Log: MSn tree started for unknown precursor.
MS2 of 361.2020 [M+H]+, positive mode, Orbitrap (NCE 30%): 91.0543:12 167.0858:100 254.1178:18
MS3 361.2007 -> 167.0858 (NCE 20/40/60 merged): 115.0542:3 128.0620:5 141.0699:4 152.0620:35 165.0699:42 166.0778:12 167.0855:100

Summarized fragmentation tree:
C22H25N4O+ -(C9H14N4O)-> C13H11+
Formula	C22H24N4O
Class	Benzene and substituted derivatives / Diphenylmethanes
Smiles	C1C(C(=O)NCCc2cnc[nH]2)CN1C(c1ccccc1)c1ccccc1
